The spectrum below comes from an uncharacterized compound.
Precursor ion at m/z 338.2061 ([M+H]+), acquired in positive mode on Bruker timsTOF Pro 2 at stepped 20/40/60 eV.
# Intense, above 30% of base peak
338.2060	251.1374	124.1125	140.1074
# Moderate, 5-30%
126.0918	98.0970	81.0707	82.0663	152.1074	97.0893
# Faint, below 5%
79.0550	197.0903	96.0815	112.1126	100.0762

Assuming [M+H]+, what neutral mass results? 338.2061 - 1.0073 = 337.1988 Da.
Elemental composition C15H26F3N3O2 (+3.3 ppm, RDBE 3), picked from 25 formulas within 10 ppm.
Major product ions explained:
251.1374 C11H18F3N2O+, loss of morpholine (C4H9NO)
140.1074 C8H14NO+, loss of C7H13F3N2O
126.0918 C7H12NO+, loss of C8H15F3N2O
124.1125 C8H14N+, loss of C7H13F3N2O2
98.0970 C6H12N+, loss of C9H15F3N2O2
Here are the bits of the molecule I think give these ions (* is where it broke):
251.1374 *CC1CCCCN1C(C)C(=O)NCC(F)(F)F
126.0918 *CC(*)CN1CCOCC1
124.1125 *CC1CCCCN1C(*)C
98.0970 *CC1CCCCN1*
Structure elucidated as CC(C(=O)NCC(F)(F)F)N1CCCCC1CN1CCOCC1; its formula is C15H26F3N3O2.
